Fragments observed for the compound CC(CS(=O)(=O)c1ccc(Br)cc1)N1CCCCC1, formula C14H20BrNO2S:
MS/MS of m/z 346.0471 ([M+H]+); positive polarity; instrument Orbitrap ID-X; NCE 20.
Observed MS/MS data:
[112.1114=10.9(C7H14N+) 346.0467=100.0(C14H21BrNO2S+)]
